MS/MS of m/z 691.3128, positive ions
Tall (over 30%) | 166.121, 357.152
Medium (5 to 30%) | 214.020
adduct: [2M+Na]+
neutral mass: 334.1617
formula: C14H21F3N4O2
smiles: O=C(Nc1ccn(CC(F)(F)F)n1)N(CCO)C1CCCCC1
instrument: Bruker timsTOF Pro 2
collision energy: 60 eV
ccs: 247.4
